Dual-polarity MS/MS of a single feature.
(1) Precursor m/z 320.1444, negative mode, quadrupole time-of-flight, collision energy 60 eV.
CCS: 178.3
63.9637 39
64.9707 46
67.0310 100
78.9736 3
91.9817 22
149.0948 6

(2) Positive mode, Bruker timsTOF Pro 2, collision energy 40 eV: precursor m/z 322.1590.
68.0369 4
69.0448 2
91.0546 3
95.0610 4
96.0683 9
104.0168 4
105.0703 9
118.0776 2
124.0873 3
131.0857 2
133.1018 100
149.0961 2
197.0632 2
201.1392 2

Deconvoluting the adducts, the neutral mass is 321.1517 from 320.1444 as [M-H]-, 321.1517 from 322.1590 as [M+H]+.
1. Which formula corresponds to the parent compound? C16H23N3O2S
2. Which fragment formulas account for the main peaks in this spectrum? from the [M-H]- precursor, 91.9817 CH2NO2S-, 78.9736 HNO2S-, 67.0310 C3H3N2-, 64.9707 HO2S-, 63.9637 O2S-
3. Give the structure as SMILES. Cc1cc(C)c(C)c(S(=O)(=O)NCCCn2ccnc2)c1C
